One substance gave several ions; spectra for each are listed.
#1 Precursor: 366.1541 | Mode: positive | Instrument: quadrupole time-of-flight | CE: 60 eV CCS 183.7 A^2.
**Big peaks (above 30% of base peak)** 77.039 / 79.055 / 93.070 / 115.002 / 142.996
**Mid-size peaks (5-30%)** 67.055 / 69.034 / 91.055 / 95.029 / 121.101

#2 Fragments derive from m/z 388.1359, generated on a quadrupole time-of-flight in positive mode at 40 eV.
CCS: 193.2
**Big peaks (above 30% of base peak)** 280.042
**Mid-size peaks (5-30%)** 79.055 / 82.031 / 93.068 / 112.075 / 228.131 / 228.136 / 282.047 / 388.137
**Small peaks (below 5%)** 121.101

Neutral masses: 365.1468 from 366.1541 as [M+H]+; 365.1467 from 388.1359 as [M+Na]+.
From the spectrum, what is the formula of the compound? C19H24FNO3S
Annotated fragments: from the [M+H]+ precursor, 142.996 C6H4FOS+, 115.002 C5H4FS+, 93.070 C7H9+, 79.055 C6H7+, 77.039 C6H5+
Assigned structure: CC(CC(=O)N1CC2(CCC2)C1C1CC1)S(=O)(=O)c1ccc(F)cc1
